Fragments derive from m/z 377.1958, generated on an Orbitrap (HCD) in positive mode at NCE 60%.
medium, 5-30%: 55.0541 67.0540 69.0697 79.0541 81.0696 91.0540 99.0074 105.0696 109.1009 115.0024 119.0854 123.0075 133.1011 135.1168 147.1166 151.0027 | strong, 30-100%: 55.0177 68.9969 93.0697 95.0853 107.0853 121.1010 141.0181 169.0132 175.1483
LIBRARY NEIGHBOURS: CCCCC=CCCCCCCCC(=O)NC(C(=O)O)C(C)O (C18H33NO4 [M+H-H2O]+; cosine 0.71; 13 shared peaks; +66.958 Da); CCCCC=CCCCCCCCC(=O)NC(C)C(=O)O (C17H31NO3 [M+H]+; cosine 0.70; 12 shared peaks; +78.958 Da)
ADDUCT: [M+H]+
NEUTRAL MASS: 376.1886
CANDIDATE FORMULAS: C21H28O6 (-0.2 ppm), C13H30ClFN4O5 (-0.9 ppm), C12H22F2N10O2 (-2.7 ppm), C14H31ClF2N4OS (+2.7 ppm), C14H25FN6O5 (+3.9 ppm); 35 CHNOPSFCl formulas within 5 ppm
FORMULA: C21H28O6
FRAGMENTS: 175.1483 C13H19+, 169.0132 C7H5O5+, 95.0853 C7H11+
CLASS: Naphthopyrans
GROUPS: carboxylic acid, alcohol
SMILES: C1CC2(C)C3Cc4c(oc(C(=O)O)cc4=O)OC3(C)CCC2C(C)(C)C1O
